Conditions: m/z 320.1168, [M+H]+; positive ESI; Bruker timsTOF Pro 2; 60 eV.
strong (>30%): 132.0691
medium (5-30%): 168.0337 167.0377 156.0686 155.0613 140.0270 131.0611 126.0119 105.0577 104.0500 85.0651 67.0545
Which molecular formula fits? C16H18ClN3O2. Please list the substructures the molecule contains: amide; benzene ring; pyrazole; aryl chloride. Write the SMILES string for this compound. Cc1cc(NC(=O)C2CCCCO2)n(-c2ccc(Cl)cc2)n1.
